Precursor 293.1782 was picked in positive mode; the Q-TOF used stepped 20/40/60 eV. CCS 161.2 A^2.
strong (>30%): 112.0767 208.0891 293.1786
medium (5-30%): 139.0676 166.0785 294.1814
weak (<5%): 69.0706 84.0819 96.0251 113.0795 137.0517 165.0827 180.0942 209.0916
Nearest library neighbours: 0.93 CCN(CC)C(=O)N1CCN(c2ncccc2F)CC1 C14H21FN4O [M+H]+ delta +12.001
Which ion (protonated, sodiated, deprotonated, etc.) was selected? [M+H]+
Formula: C15H21FN4O
Formula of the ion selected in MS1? C15H22FN4O+
Inferred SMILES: O=C(N1CCCCC1)N1CCN(c2ncccc2F)CC1
